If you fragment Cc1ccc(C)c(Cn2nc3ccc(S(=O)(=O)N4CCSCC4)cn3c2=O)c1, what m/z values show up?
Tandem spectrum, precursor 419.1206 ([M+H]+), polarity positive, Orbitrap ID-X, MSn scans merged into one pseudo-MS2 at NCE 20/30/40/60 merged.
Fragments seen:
    419.120 (I=15)
    313.042 (I=18)
    119.085 (I=100)
    115.054 (I=17)
    104.062 (I=10)
    91.054 (I=45)
    77.038 (I=14)
    65.038 (I=18)
